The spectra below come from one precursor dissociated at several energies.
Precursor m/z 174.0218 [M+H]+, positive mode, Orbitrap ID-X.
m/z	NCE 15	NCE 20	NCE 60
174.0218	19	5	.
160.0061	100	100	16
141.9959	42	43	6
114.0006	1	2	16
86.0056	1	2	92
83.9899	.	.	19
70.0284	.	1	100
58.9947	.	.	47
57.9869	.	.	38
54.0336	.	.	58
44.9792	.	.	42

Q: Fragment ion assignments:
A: 160.0061 C5H6NO3S+, 141.9959 C5H4NO2S+, 114.0006 C4H4NOS+, 86.0056 C3H4NS+, 83.9899 C3H2NS+
Q: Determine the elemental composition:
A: C6H7NO3S
Q: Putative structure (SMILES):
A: COCc1ncc(C(=O)O)s1
